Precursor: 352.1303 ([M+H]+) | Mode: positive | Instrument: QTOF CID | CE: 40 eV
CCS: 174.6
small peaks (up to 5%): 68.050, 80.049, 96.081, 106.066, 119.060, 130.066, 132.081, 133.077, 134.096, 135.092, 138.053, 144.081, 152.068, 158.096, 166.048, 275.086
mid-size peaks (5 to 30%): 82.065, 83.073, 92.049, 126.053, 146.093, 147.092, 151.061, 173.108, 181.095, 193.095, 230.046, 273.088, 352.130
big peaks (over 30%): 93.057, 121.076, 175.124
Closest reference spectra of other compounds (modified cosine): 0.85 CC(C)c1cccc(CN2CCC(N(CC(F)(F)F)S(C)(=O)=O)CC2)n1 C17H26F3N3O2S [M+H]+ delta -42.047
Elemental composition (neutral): C14H20F3N3O2S
For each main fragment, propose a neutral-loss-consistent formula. 273.088 C9H16F3N2O2S+, 193.095 C8H12F3N2+, 181.095 C7H12F3N2+, 175.124 C11H15N2+, 126.053 C4H7F3N+, 121.076 C7H9N2+, 93.057 C6H7N+, 92.049 C6H6N+
Which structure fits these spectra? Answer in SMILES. CS(=O)(=O)N(CC(F)(F)F)C1CCN(Cc2ccccn2)CC1
